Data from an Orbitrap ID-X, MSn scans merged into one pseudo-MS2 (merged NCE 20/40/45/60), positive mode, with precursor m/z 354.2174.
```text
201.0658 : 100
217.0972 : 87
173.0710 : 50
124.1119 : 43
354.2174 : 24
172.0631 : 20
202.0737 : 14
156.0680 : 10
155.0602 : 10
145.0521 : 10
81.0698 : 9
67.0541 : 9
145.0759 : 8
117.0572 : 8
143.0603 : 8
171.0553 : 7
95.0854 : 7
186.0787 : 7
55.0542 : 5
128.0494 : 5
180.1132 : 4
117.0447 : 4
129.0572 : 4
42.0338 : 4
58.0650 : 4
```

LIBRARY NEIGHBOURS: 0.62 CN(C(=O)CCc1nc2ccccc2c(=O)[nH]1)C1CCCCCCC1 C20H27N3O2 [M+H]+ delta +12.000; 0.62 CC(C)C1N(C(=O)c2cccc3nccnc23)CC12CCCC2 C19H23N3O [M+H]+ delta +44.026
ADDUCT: [M+H]+
CANDIDATE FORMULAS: C21H27N3O2 (-0.6 ppm), C13H31N5O4S (+1.3 ppm), C13H29ClFN7O (-1.4 ppm), C16H28ClN7 (+1.8 ppm), C14H27N9S (-2.5 ppm); 13 CHNOPSFCl formulas within 5 ppm
FORMULA: C21H27N3O2
FRAGMENTS: 217.0972 C12H13N2O2+; 201.0658 C11H9N2O2+; 173.0710 C10H9N2O+
GROUPS: methoxy, tertiary amine, benzene ring, pyridine, pyrrolidine
SMILES: COc1cc2nccc(N3CC(N4CC5CCCC5C4)C3)c2cc1OC
NAME: 6,7-dimethoxy-4-(3-{octahydrocyclopenta[c]pyrrol-2-yl}azetidin-1-yl)quinoline
